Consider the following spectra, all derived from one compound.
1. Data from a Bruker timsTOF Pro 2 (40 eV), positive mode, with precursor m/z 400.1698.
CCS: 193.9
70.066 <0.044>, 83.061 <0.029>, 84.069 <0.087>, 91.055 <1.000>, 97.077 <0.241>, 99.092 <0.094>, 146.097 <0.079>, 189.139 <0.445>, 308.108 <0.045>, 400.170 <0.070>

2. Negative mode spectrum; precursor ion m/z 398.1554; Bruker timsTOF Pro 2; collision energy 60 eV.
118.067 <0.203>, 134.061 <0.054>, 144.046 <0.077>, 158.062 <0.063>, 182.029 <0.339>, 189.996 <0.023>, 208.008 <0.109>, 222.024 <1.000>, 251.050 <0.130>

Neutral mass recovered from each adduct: 399.1625 from 400.1698 as [M+H]+, 399.1627 from 398.1554 as [M-H]-.
Deduce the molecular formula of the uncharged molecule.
C21H25N3O3S
What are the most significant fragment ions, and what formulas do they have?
from the [M-H]- precursor, 251.050 C11H11N2O3S-, 222.024 C10H8NO3S-, 208.008 C9H6NO3S-, 182.029 C8H8NO2S-, 118.067 C8H8N-
Identify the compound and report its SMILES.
O=C(CN1CCN(Cc2ccccc2)CC1)Nc1ccc2c(c1)S(=O)(=O)CC2
